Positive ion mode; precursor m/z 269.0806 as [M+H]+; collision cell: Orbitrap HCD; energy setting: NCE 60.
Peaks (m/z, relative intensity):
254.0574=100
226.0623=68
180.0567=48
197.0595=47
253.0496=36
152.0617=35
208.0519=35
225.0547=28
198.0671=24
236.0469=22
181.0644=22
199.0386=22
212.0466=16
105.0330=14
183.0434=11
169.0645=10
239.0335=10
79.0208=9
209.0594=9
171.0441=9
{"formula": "C16H12O4", "smiles": "COc1c(C)c(O)cc2c1C(=O)c1ccccc1C2=O", "name": "Rubiadin 1-methyl ether", "reported_from": "Morinda lucida, Morinda citrifolia and 9 more"}
